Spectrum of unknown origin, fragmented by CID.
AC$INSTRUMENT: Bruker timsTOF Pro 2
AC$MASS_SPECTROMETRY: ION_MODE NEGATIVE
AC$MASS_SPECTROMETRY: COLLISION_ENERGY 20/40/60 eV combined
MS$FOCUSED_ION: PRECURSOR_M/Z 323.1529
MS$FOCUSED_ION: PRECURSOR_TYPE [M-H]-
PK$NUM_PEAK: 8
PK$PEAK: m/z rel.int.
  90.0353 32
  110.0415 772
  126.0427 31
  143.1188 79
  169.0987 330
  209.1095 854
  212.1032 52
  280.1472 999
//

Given [M-H]-, one obtains M = 323.1529 + 1.0073 = 324.1602 Da.
Formula: C15H21FN4O3, +1.3 ppm, RDBE 7 (one of 33 candidates at 10 ppm).
Assigned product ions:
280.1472 C14H19FN3O2-, loss of isocyanic acid (CHNO)
212.1032 C9H14N3O3-, loss of C6H6FN
209.1095 C11H14FN2O-, loss of C4H6N2O2
169.0987 C8H13N2O2-, loss of C7H7FN2O
143.1188 C7H15N2O-, loss of C8H5FN2O2
126.0427 C5H6N2O2-, loss of C10H14FN2O
110.0415 C6H5FN-, loss of C9H15N3O3
90.0353 C6H4N-, loss of C9H16FN3O3
Cleaved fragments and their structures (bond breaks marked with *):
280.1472 *NC(C)C(=O)N(CC(=O)Nc1ccc(F)cc1)C(C)C
212.1032 *C(=O)CN(C(=O)C(C)NC(N)=O)C(C)C
209.1095 *N(CC(=O)Nc1ccc(F)cc1)C(C)C
143.1188 *CN(C(=O)C(C)N*)C(C)C
Everything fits CC(NC(N)=O)C(=O)N(CC(=O)Nc1ccc(F)cc1)C(C)C, a C15H21FN4O3 molecule.
